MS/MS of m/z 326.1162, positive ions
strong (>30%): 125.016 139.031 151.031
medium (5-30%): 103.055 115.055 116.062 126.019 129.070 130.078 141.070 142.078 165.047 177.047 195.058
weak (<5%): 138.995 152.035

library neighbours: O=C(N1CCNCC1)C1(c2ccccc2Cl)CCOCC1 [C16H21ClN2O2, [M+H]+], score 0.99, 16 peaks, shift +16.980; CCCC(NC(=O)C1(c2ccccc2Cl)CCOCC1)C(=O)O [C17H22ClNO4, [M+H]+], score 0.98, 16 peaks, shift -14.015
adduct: [M+H]+
formula: C16H20ClNO4
fragments: 165.047 C10H10Cl+, 151.031 C9H8Cl+, 142.078 C11H10+, 139.031 C8H8Cl+, 125.016 C7H6Cl+
smiles: CCC(NC(=O)C1(c2ccccc2Cl)CCOCC1)C(=O)O
name: 2-{[4-(2-chlorophenyl)oxan-4-yl]formamido}butanoic acid
instrument: Bruker timsTOF Pro 2
collision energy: 40 eV
ccs: 164.3
